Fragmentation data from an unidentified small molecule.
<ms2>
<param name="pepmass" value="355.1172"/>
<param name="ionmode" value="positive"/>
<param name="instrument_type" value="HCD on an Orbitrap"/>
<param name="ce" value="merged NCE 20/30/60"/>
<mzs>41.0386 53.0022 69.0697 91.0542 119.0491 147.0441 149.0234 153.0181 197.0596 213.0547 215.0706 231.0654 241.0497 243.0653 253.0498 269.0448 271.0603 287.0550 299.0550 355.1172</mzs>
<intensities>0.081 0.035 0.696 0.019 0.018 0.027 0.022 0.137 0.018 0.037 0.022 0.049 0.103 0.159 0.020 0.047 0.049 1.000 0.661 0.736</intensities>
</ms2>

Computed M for [M+H]+: 355.1172 - 1.0073 = 354.1099
50 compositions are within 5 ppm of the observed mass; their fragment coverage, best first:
C18H20F2O3S -0.6 ppm, 100%
C20H18O6 -1.2 ppm, 100%
C10H16F2N6O6 0.0 ppm, 98%
Result: C20H18O6 (-1.2 ppm, RDBE 12). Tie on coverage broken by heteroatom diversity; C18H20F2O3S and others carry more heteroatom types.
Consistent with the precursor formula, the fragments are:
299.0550 C16H11O6+, loss of butene (C4H8)
287.0550 C15H11O6+, loss of isoprene (C5H8)
271.0603 C15H11O5+, loss of C5H8O
269.0448 C15H9O5+, loss of C5H10O
243.0653 C14H11O4+, loss of C6H8O2
241.0497 C14H9O4+, loss of C6H10O2
153.0181 C7H5O4+, loss of C13H14O2; flavonoid A-ring RDA ion (1,3A+)
69.0697 C5H9+, loss of C15H10O6; prenyl cation
41.0386 C3H5+, loss of C17H14O6
Fragment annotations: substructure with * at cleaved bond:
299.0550 *Cc1cc(-c2coc3cc(O)cc(O)c3c2=O)cc(O)c1O
287.0550 *c1cc(-c2coc3cc(O)cc(O)c3c2=O)cc(O)c1O
69.0697 *CC=C(C)C
Structural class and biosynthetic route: Shikimates and Phenylpropanoids / Isoflavonoids / Isoflavones
The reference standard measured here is Glycyrrhisoflavone, C20H18O6, CC(C)=CCc1cc(-c2coc3cc(O)cc(O)c3c2=O)cc(O)c1O.
